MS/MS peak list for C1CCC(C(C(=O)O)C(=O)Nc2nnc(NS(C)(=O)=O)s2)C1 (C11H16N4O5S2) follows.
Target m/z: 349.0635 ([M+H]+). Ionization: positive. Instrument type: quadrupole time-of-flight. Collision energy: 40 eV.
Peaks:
{"moz": [73.994,81.070,87.008,116.004,116.015,141.995,143.002,195.001,220.980],
 "y": [3,4,2,3,20,32,40,9,100],
 "ion": ["","C6H9+","C3H3O3+","","","","C3H3N4OS+","C3H7N4O2S2+","C4H5N4O3S2+"]}
Collision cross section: 181.6
